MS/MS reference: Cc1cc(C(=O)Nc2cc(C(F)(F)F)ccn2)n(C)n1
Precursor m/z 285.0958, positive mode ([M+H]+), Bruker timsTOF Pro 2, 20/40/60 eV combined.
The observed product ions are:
|mass|RA|
|---:|---:|
|285.096|1000|
|267.086|170|
|189.027|379|
|164.032|31|
|146.022|433|
|126.015|149|
|123.056|978|
|97.076|679|
|75.005|30|
